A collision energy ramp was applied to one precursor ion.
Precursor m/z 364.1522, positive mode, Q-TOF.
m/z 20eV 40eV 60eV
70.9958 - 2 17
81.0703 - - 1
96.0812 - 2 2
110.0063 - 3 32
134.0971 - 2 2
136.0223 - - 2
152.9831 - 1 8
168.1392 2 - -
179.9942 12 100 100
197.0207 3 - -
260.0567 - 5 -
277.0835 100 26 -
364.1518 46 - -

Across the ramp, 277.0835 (C14H17N2S2+) is the base peak at the low end and 179.9942 (C8H6NS2+) at the high end.
1. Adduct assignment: [M+H]+
2. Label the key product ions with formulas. 277.0835 C14H17N2S2+, 179.9942 C8H6NS2+
3. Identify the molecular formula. C18H25N3OS2
4. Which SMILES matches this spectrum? C1CCCCC1(NCc1csc(-c2ccsc2)n1)C(=O)NCCC
